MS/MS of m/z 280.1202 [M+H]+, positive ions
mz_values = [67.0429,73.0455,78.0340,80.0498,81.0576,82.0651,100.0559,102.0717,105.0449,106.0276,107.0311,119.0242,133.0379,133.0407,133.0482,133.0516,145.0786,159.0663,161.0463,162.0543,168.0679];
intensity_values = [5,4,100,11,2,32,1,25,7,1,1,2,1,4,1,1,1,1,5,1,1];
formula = C12H14FN5O2
fragments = 161.0463 C7H5N4O+, 102.0717 C5H9FN+, 82.0651 C5H8N+, 80.0498 C5H6N+, 78.0340 C5H4N+, 73.0455 C4H6F+, 67.0429 C4H5N+
groups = amide; alcohol; pyridine; pyrrolidine
name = (4-fluoro-1-{3-methyl-3H-[1,2,3]triazolo[4,5-b]pyridine-7-carbonyl}pyrrolidin-2-yl)methanol
smiles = Cn1nnc2c(C(=O)N3CC(F)CC3CO)ccnc21
instrument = Bruker timsTOF Pro 2
collision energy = 60 eV
ccs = 156.8
